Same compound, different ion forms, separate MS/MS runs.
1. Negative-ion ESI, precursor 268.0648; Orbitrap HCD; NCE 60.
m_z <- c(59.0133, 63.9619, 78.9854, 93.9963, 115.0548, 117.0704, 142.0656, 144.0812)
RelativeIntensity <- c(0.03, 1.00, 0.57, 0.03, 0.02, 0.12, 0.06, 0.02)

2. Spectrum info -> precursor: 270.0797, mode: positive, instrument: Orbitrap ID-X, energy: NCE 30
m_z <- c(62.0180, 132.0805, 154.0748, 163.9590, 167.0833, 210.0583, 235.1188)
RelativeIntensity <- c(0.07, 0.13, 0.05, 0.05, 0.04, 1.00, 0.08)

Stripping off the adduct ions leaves 269.0721 from 268.0648 as [M-H]-, 269.0724 from 270.0797 as [M+H]+.
{"formula": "C12H15NO4S", "fragments": "from the [M+H]+ precursor, 210.0583 C10H12NO2S+; 132.0805 C9H10N+", "smiles": "c1ccc2c(c1)C(CC(=O)O)N(S(C)(=O)=O)CC2", "name": "2-(2-methanesulfonyl-1,2,3,4-tetrahydroisoquinolin-1-yl)acetic acid"}
